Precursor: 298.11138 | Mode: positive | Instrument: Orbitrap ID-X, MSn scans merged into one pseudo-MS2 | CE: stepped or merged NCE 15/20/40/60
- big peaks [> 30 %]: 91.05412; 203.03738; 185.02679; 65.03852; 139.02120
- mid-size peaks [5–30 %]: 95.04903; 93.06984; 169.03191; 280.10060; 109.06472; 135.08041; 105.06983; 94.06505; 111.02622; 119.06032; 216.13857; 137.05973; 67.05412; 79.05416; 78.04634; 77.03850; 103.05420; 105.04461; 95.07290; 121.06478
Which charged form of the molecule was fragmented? [M+H]+. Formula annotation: C14H19NO4S. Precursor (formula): C14H20NO4S+. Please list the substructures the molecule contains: alcohol; methoxy; sulfonamide; benzene ring. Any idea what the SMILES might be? COc1ccc(C)cc1S(=O)(=O)N1CC(O)(C2CC2)C1.
